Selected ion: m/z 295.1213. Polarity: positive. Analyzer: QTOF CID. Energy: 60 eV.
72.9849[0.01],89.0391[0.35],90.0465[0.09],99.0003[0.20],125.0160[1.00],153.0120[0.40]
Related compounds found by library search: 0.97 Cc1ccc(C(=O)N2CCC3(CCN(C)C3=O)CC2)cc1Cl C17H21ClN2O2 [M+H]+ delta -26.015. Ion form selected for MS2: [M+H]+. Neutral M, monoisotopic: 294.1135. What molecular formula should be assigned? C15H19ClN2O2. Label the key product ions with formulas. 153.0120 C8H6ClO+; 125.0160 C7H6Cl+; 89.0391 C7H5+. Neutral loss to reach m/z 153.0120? C7H14N2O. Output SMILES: CC(=O)NCC1CCN(C(=O)c2ccc(C)cc2Cl)C1.
